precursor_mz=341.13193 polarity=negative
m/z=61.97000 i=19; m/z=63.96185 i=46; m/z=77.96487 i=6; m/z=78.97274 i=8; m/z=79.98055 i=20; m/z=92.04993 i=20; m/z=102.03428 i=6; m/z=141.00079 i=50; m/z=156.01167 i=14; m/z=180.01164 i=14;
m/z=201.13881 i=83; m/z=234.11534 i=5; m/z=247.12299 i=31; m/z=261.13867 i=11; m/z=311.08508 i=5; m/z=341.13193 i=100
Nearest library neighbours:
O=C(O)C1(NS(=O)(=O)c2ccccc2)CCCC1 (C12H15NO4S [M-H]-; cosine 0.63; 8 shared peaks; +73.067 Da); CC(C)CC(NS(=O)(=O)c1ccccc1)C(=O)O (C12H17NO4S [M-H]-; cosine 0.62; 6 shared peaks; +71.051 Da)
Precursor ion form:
[M-H]-
Neutral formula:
C19H22N2O2S
Enter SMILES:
CC(C)c1cccc(C(C)C)c1NC1=NS(=O)(=O)c2ccccc21
MS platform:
Orbitrap ID-X
CE:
NCE 60%
